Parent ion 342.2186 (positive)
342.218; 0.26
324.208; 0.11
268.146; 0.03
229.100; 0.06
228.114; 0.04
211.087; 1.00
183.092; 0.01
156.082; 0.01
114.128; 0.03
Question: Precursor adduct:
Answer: [M+H]+
Question: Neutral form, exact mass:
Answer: 341.2103
Question: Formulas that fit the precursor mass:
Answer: C20H27N3O2 (+2.9 ppm), C16H33ClFNO3 (-5.8 ppm), C17H31N3O2S (-7.0 ppm); 28 CHNOPSFCl formulas within 10 ppm
Question: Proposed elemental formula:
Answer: C20H27N3O2
Question: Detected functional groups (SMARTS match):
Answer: amide, alcohol, aniline nitrogen, benzene ring, pyridine
Question: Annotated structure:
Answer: n1ccccc1CNc1cccc(C(=O)NC(CC)C(O)C(C)C)c1
Question: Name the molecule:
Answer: N-(4-hydroxy-5-methylhexan-3-yl)-3-{[(pyridin-2-yl)methyl]amino}benzamide
Question: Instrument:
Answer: Bruker timsTOF Pro 2
Question: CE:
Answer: 20 eV
